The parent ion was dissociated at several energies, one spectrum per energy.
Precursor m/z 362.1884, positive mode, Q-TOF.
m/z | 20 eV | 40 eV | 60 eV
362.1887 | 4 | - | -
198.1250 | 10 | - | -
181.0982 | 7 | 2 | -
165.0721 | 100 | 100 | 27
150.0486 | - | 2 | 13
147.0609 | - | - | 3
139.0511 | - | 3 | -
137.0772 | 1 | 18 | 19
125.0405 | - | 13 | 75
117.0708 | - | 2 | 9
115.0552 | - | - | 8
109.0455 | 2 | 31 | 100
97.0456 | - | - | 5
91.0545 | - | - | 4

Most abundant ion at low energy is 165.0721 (C10H10FO+); at high energy it is 109.0455 (C7H6F+).
{"adduct": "[M+H]+", "fragments": "165.0721 C10H10FO+, 137.0772 C9H10F+, 125.0405 C7H6FO+, 109.0455 C7H6F+", "formula": "C19H24FN3O3", "smiles": "C1CCC(NC(=O)CCCc2nc(CCC)no2)c2ccc(F)cc2O1"}
